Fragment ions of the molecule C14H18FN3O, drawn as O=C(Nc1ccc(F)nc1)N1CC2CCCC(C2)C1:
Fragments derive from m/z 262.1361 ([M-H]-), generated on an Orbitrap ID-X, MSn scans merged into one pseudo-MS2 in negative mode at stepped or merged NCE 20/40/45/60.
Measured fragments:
{"mz_values": [41.9982,64.0192,65.0144,65.9984,84.0255,89.0144,111.0363,117.0094,137.0154,262.1360],
 "intensity_values": [77,79,82,237,92,49,622,32,562,999],
 "ann": ["CNO-","","C3HN2-","C3NO-","","C5HN2-","C5H4FN2-","C6HN2O-","C6H2FN2O-","C14H17FN3O-"]}
